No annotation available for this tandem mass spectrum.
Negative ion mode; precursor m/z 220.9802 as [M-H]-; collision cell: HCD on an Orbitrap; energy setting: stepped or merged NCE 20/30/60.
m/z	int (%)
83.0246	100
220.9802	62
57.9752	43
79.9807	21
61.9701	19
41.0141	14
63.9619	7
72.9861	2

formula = C4H6N4O3S2
name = acetazolamide
smiles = c1(S(N)(=O)=O)nnc(NC(C)=O)s1
